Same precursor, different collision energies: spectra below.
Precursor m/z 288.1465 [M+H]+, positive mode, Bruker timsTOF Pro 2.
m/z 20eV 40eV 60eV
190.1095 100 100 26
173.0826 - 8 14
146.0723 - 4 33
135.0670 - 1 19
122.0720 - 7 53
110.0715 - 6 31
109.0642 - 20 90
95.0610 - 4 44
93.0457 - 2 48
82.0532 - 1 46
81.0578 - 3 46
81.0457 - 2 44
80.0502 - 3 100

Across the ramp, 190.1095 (C9H12N5+) is the base peak at the low end and 80.0502 (C5H6N+) at the high end.
FRAGMENTS: 190.1095 C9H12N5+, 173.0826 C9H9N4+, 146.0723 C8H8N3+, 122.0720 C6H8N3+, 110.0715 C5H8N3+, 95.0610 C5H7N2+, 93.0457 C5H5N2+, 82.0532 C4H6N2+
FORMULA: C14H17N5O2
SMILES: Cc1ccc(-n2nc(C)cc2NC(=O)C2CCOC2)nn1
